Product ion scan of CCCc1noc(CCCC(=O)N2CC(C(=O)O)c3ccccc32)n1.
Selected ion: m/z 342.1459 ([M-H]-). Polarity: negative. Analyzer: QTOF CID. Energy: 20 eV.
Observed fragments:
**Large (over 30%)** 298.154	118.066
**Medium (5 to 30%)** 160.076
